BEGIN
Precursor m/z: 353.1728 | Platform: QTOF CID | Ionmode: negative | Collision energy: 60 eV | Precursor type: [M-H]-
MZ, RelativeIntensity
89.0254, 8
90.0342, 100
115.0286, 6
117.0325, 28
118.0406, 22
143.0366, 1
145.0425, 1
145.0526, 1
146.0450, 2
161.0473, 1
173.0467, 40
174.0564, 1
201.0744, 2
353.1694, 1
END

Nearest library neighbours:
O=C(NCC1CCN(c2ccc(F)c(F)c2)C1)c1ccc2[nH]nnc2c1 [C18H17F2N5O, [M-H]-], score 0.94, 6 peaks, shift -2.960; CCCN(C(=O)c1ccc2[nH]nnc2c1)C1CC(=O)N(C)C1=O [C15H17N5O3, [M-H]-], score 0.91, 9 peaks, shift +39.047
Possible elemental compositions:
C18H22N6O2 (-1.0 ppm), C15H28F2N2O3S (+3.4 ppm), C15H23FN6O3 (-4.2 ppm), C17H27ClN4O2 (-6.1 ppm); 49 CHNOPSFCl formulas within 10 ppm
Best-fit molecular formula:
C18H22N6O2
Exercise: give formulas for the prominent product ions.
173.0467 C8H5N4O-, 118.0406 C6H4N3-, 90.0342 C6H4N-, 89.0254 C6H3N-
Groups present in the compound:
amide; benzene ring; pyrazole
Candidate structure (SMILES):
C1CC(CNC(=O)c2ccc3[nH]nnc3c2)C(c2c(C)nn(C)c2C)O1
